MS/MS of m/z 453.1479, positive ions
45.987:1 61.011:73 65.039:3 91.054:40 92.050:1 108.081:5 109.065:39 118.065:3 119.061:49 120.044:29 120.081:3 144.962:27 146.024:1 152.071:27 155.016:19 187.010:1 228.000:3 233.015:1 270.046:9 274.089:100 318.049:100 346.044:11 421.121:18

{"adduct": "[M+H]+", "neutral_mass": "452.1406", "formula": "C24H24N2O5S", "rdbe": "14", "smiles": "COC(=O)c1ccccc1NC(=O)C(Cc1ccccc1)NS(=O)(=O)c1ccc(C)cc1", "instrument": "Orbitrap ID-X", "collision_energy": "NCE 15/20/60 merged"}
